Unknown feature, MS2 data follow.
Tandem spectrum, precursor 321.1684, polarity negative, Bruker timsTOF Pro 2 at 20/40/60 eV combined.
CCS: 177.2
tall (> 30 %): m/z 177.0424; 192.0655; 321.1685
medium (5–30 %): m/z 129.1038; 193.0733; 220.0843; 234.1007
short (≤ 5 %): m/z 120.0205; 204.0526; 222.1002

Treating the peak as [M-H]- leaves a neutral of 321.1684 + 1.0073 = 322.1757 Da.
Formula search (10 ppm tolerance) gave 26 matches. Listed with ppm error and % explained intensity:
C14H22N6O3 +1.0 ppm, 100%
C12H24F2N6S +1.7 ppm, 97%
C14H30N2O2S2 +2.5 ppm, 97%
C9H23ClN10O +3.7 ppm, 97%
C12H21F3N6O +8.6 ppm, 97%
Tie-break: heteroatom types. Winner C14H22N6O3 (+1.0 ppm, RDBE 7); runner-up C12H24F2N6S needs more element kinds.
Formulas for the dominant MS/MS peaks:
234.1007 C10H12N5O2-, loss of C4H9NO
220.0843 C9H10N5O2-, loss of C5H11NO
204.0526 C8H6N5O2-, loss of C6H15NO
193.0733 C8H9N4O2-, loss of C6H12N2O
177.0424 C7H5N4O2-, loss of C7H16N2O
129.1038 C6H13N2O-, loss of C8H8N4O2
The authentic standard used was 2-{[(1,3-dimethyl-2,6-dioxo-2,3,6,9-tetrahydro-1H-purin-8-yl)methyl](methyl)amino}-N-(propan-2-yl)acetamide, C14H22N6O3, SMILES C(c1nc2c(=O)n(C)c(=O)n(C)c2[nH]1)N(C)CC(=O)NC(C)C.
